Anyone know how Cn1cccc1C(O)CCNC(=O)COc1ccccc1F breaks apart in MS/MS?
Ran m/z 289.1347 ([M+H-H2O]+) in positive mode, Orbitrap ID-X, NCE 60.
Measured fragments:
{"ions": [[42.0337, 298, "C2H4N+"], [79.0540, 195, "C6H7+"], [95.0489, 49, "C6H7O+"], [107.0727, 51, "C7H9N+"], [118.0649, 47, "C8H8N+"], [120.0806, 1000, "C8H10N+"], [148.1120, 106]]}
